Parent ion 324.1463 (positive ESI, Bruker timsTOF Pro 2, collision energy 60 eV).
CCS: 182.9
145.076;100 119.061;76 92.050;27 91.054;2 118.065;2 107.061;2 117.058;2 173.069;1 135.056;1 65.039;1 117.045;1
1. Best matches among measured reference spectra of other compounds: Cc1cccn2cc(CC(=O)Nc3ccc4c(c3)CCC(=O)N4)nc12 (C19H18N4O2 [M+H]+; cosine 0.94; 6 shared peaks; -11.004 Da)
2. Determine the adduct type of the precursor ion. [M+H]+
3. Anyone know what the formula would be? C17H17N5O2
4. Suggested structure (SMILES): Cc1cccn2cc(CC(=O)Nc3ccc(NC(N)=O)cc3)nc12
